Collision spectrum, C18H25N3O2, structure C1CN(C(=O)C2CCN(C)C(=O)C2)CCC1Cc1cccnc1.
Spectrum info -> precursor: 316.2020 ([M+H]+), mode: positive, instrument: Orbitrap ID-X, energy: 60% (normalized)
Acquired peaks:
44.0493   83 = C2H6N+ / 55.0540   30 = C4H7+ / 84.0804   44 = C5H10N+ / 94.0648   38 = C6H8N+ / 112.0753   100 = C6H10NO+ / 134.0961   96 = C9H12N+ / 140.0703   42 = C7H10NO2+ / 177.1384   52 = C11H17N2+
